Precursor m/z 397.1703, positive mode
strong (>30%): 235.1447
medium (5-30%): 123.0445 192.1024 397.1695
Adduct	[M+H]+
Formula	C21H24N4O2S
Smiles	Cc1cc(C(=O)NC2CCN(Cc3nnc(-c4ccccc4)s3)CC2)c(C)o1
Instrument	Bruker timsTOF Pro 2
Collision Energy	20 eV
Ccs	202.4
